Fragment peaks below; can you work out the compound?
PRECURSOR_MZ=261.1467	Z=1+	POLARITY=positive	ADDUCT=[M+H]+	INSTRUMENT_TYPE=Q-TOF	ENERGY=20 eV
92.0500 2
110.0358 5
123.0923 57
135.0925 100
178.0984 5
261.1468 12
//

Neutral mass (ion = [M+H]+): 261.1467 - 1.0073 = 260.1394 Da.
Within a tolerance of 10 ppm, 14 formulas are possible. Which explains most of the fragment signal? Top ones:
C9H17FN6O2 -1.1 ppm, 97%
C10H21N4O2P -3.0 ppm, 97%
C12H16N6O +3.3 ppm, 100%
C9H20N6OS -9.6 ppm, 97%
Note: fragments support C12H16N6O best. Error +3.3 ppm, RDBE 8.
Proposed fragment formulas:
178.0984 C9H12N3O+, loss of C3H5N3
135.0925 C8H11N2+, loss of C4H6N4O
123.0923 C7H11N2+, loss of C5H6N4O
110.0358 C4H4N3O+, loss of C8H13N3
Structural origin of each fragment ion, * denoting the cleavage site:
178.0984 *C(=O)NCc1cccnc1N(C)C
135.0925 *Cc1cccnc1N(C)C
123.0923 *c1cccnc1N(C)C
110.0358 *C(=O)Nc1cn[nH]c1
Compound: C(NC(=O)Nc1cn[nH]c1)c1cccnc1N(C)C; Formula: C12H16N6O
